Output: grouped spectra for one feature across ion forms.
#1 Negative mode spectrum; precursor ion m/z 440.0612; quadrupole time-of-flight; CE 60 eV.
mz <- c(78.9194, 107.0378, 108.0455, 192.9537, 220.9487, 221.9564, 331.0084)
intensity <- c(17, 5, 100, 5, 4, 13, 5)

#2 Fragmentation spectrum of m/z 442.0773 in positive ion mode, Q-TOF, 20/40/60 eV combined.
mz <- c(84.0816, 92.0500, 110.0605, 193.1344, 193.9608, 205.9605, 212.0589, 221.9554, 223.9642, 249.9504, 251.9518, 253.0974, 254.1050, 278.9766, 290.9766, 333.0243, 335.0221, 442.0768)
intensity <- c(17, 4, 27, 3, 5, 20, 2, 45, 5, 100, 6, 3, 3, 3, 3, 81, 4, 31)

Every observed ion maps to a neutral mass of 441.0685 from 440.0612 as [M-H]-; 441.0700 from 442.0773 as [M+H]+.
Provide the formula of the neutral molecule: C21H20BrN3O3. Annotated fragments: from the [M-H]- precursor, 221.9564 C9H5BrNO-, 192.9537 C8H4BrN-, 108.0455 C6H6NO-, 107.0378 C6H5NO-, 78.9194 Br-. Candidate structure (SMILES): Cc1ccc(OC2CCN(C(=O)c3c(O)cnc4c(Br)cccc34)CC2)nc1.
